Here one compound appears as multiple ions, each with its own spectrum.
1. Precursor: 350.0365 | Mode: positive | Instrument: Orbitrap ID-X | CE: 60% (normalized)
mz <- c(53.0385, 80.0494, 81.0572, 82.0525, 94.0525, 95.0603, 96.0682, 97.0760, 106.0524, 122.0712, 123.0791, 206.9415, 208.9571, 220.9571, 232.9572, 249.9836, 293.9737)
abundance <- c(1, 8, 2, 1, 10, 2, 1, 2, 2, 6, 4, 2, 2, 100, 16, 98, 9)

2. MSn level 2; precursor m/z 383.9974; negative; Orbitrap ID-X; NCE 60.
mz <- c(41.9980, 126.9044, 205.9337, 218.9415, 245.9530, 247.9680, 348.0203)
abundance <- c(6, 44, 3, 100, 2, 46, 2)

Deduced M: 349.0292 from 350.0365 as [M+H]+, 349.0280 from 383.9974 as [M+Cl]-.
- Empirical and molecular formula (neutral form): C11H16IN3O2
- Label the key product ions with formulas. from the [M+H]+ precursor, 293.9737 C7H9IN3O2+; 249.9836 C6H9IN3+; 232.9572 C6H6IN2+; 220.9571 C5H6IN2+; 94.0525 C5H6N2+
- Structure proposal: CC(C)(C)OC(=O)N1CCc2nc(I)[nH]c2C1
